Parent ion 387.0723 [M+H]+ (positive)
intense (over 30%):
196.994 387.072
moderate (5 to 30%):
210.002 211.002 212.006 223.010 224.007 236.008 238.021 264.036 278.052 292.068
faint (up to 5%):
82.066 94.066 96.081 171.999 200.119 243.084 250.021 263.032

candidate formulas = C9H18ClF3N4O5S (+3.0 ppm), C15H19ClN4O2S2 (+3.2 ppm), C14H19N4O3PS2 (+3.6 ppm), C12H19FN2O7S2 (+8.4 ppm); 207 CHNOPSFCl formulas within 10 ppm
formula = C15H19ClN4O2S2
fragments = 292.068 C14H15ClN3S+; 278.052 C13H13ClN3S+; 264.036 C12H11ClN3S+; 250.021 C11H9ClN3S+; 238.021 C10H9ClN3S+; 96.081 C6H10N+; 82.066 C5H8N+
rdbe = 8
smiles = CS(=O)(=O)NCC1CCN(c2ccc(-c3ccc(Cl)s3)nn2)CC1
instrument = Bruker timsTOF Pro 2
collision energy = 40 eV
ccs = 189.4
